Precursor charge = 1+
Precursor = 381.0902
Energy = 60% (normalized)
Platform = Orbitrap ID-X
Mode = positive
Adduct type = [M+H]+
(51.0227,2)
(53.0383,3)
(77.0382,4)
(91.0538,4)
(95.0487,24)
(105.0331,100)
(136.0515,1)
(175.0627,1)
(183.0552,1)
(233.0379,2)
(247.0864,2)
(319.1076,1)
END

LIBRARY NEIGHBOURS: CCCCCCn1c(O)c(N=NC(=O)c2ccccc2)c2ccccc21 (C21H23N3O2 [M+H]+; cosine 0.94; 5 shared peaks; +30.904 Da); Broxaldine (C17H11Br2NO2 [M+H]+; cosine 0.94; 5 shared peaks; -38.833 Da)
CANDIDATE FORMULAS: C20H16N2O4S (-0.4 ppm), C13H11ClF2N10 (+1.2 ppm), C10H12ClF3N10O (-1.8 ppm); 91 CHNOPSFCl formulas within 5 ppm
FORMULA: C20H16N2O4S
SMILES: O=C(CSc1nccn(-c2ccc3c(c2)OCCO3)c1=O)c1ccccc1
